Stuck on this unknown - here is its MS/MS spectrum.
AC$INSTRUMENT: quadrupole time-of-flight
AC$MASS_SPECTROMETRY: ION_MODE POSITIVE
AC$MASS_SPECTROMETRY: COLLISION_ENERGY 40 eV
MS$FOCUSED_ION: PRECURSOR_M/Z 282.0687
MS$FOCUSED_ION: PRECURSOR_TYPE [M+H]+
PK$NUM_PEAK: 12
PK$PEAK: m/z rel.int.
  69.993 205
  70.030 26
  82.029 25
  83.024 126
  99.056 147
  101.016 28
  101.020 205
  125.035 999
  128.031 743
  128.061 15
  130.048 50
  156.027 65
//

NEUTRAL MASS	281.0612
FRAGMENTS	156.027 C7H4F2NO+; 128.031 C6H4F2N+; 99.056 C4H7N2O+; 83.024 C3H3N2O+; 69.993 C2NO2+
FORMULA	C12H9F2N3O3
RDBE	9
SMILES	Cc1cc(NC(=O)C(=O)Nc2ccc(F)c(F)c2)no1
